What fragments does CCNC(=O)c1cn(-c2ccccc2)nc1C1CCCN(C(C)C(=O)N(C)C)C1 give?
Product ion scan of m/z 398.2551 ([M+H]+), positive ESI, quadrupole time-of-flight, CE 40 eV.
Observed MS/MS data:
209.108  0.04; 211.124  0.04; 237.102  0.13;
251.118  0.02; 254.128  0.03; 280.145  0.25;
282.159  0.06; 325.203  1.00
